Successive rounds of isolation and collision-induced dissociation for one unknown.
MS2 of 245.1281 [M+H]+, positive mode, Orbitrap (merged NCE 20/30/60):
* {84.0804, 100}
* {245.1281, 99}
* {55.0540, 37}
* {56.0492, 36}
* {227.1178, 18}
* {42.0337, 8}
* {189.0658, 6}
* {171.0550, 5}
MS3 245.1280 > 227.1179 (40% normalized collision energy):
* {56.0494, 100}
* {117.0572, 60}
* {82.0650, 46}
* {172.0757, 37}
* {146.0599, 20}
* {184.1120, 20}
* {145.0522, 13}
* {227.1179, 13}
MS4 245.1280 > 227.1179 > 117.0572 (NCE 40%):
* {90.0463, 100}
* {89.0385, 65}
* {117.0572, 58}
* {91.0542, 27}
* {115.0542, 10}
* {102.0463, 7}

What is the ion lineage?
C14H17N2O2+ -(H2O)-> C14H15N2O+ -(C6H8NO)-> C8H7N+
Composition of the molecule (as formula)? C14H16N2O2
Structural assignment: O=C(O)c1ccc2[nH]cc(C3CCNCC3)c2c1
